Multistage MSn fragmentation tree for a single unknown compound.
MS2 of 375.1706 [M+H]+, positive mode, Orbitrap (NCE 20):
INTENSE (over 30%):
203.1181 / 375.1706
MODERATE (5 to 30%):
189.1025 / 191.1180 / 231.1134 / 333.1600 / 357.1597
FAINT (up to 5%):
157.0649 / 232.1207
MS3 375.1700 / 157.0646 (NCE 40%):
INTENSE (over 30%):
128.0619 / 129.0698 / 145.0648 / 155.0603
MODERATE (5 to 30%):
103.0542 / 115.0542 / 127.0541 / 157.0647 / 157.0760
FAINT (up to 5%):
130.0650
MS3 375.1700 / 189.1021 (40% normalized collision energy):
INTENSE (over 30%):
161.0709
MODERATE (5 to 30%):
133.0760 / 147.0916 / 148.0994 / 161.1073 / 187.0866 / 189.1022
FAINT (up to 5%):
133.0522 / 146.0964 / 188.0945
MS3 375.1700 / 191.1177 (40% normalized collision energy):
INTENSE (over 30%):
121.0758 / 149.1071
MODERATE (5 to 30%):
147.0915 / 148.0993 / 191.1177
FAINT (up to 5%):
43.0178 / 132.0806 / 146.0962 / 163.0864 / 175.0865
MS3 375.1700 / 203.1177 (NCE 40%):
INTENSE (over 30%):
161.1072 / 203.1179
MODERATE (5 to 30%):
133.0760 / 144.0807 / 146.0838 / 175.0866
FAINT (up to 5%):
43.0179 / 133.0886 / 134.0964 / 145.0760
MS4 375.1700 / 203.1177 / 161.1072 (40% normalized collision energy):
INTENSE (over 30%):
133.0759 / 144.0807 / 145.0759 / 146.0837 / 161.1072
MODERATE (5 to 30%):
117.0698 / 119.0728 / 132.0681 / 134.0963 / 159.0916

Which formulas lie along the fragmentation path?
C23H23N2O3+, minus C12H14N2O2 gives C11H9O+
C23H23N2O3+, minus C12H10O2 gives C11H13N2O+
C23H23N2O3+, minus C12H8O2 gives C11H15N2O+
C23H23N2O3+, minus C11H8O2 gives C12H15N2O+, minus C2H2O gives C10H13N2+
Q: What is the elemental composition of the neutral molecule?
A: C23H22N2O3
Q: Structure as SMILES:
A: CC(=O)N1CCCc2ccc(NC(=O)COc3ccc4ccccc4c3)cc21
